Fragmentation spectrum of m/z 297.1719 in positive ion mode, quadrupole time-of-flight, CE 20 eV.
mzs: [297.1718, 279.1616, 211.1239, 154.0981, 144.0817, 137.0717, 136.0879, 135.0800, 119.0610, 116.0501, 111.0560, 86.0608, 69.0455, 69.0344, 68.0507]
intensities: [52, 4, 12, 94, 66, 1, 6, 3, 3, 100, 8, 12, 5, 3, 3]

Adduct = [M+H]+
Formula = C17H20N4O
Fragments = 211.1239 C14H15N2+, 154.0981 C7H12N3O+, 144.0817 C10H10N+, 116.0501 C8H6N+, 86.0608 C4H8NO+
Smiles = c1cc(C(CC)NC2CC(O)C2n2cccn2)ccc1C#N
